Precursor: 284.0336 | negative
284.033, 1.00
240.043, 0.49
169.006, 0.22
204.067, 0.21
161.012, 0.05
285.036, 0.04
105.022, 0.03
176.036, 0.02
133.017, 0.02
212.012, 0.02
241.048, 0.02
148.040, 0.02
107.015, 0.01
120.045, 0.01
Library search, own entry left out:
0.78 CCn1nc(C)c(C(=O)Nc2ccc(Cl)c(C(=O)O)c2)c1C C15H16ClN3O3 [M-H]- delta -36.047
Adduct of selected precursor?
[M-H]-
Possible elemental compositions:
C12H12ClNO5 (+1.7 ppm), C13H13ClFNOS (+6.4 ppm), C13H10F3NOS (-9.3 ppm), C8H16NO6PS (-9.5 ppm); 45 CHNOPSFCl formulas within 10 ppm
What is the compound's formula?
C12H12ClNO5
Please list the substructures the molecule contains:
carboxylic acid, amide, benzene ring, aryl chloride
Record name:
(2S)-2-[(8-chloro-2,3-dihydro-1,4-benzodioxin-6-yl)formamido]propanoic acid
Can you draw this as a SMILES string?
CC(NC(=O)c1cc(Cl)c2c(c1)OCCO2)C(=O)O
MS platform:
Bruker timsTOF Pro 2
Which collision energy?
20/40/60 eV combined
